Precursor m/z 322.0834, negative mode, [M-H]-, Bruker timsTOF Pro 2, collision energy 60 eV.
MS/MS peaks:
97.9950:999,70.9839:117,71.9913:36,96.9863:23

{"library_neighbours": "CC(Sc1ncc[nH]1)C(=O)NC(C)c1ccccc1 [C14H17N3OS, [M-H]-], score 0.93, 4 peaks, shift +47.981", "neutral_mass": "323.0904", "formula": "C15H15F2N3OS", "precursor_ion": "C15H14F2N3OS-", "smiles": "O=C1C(Sc2ncc[nH]2)CCCN1Cc1ccc(F)cc1F", "name": "1-[(2,4-difluorophenyl)methyl]-3-(1H-imidazol-2-ylsulfanyl)piperidin-2-one"}
